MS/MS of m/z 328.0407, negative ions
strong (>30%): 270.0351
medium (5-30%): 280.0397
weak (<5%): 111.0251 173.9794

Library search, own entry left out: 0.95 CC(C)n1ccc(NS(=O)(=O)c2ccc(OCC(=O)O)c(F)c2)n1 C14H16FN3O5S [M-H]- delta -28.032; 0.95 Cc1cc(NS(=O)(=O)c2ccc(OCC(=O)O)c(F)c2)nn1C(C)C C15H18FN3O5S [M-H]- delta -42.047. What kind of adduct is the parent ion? [M-H]-. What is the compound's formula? C12H12FN3O5S. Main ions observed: 280.0397 C11H10N3O4S-, 270.0351 C10H9FN3O3S-, 111.0251 C6H4FO-. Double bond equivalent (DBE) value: 8. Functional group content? carboxylic acid; sulfonamide; benzene ring; pyrazole; aryl fluoride. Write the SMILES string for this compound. Cn1ccc(NS(=O)(=O)c2ccc(OCC(=O)O)c(F)c2)n1. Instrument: Orbitrap ID-X. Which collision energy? NCE 20.
